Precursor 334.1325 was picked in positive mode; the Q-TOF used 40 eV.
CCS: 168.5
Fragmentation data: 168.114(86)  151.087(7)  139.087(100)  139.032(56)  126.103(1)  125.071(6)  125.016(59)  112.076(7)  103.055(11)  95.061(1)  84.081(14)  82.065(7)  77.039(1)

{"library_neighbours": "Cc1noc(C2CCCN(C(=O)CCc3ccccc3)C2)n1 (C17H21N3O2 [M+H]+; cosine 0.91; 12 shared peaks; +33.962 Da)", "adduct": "[M+H]+", "neutral_mass": "333.1244", "candidate_formulas": "C10H20ClN9S (+0.4 ppm), C15H19N5O2S (-2.2 ppm), C17H20ClN3O2 (+2.5 ppm), C10H17ClFN9O (+7.1 ppm); 59 CHNOPSFCl formulas within 10 ppm", "formula": "C17H20ClN3O2", "precursor_ion": "C17H21ClN3O2+", "fragments": "168.114 C8H14N3O+, 151.087 C8H11N2O+, 139.087 C7H11N2O+, 139.032 C8H8Cl+, 125.016 C7H6Cl+, 103.055 C8H7+, 84.081 C5H10N+, 82.065 C5H8N+", "smiles": "Cc1noc(C2CCCN(C(=O)CCc3ccc(Cl)cc3)C2)n1"}
